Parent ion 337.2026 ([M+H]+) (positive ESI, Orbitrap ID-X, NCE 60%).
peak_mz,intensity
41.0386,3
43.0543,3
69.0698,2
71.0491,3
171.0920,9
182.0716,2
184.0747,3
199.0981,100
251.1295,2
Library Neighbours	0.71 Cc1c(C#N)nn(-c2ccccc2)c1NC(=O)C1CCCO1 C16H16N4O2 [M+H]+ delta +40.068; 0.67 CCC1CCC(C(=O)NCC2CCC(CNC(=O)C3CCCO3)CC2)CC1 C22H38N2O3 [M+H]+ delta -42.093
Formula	C20H24N4O
Smiles	CCCc1nc(-c2cc3ccc(C)cc3nc2NC2CCCC2)no1
